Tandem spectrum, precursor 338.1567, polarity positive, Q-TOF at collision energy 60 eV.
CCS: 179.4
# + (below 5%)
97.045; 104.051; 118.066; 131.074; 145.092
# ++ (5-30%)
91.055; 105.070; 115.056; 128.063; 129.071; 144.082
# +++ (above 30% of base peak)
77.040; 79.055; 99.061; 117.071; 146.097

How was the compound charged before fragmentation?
[M+H]+
Formula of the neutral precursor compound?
C18H21F2NO3
Determine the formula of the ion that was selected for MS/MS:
C18H22F2NO3+
Output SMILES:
O=C(C1CCC(F)(F)CC1)N1CCC(C(=O)O)(c2ccccc2)C1
